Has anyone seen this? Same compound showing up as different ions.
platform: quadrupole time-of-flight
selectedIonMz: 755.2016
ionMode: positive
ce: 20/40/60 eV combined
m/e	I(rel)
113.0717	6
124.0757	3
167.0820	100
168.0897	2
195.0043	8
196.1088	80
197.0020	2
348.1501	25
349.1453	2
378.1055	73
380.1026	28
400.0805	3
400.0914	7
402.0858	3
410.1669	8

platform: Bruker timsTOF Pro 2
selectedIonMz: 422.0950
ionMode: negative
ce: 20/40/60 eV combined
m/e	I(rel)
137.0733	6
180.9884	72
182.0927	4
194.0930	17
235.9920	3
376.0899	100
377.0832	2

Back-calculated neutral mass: 377.0972 from 755.2016 as [2M+H]+; 377.0968 from 422.0950 as [M+HCOO]-.
FORMULA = C18H20ClN3O2S
FRAGMENTS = from the [2M+H]+ precursor, 196.1088 C9H14N3O2+; 167.0820 C8H11N2O2+; 113.0717 C5H9N2O+
SMILES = Cc1c(CNC(=O)N2CCC3(CNC(=O)C3)C2)sc2ccc(Cl)cc12
NAME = N-[(5-chloro-3-methyl-1-benzothiophen-2-yl)methyl]-8-oxo-2,7-diazaspiro[4.4]nonane-2-carboxamide
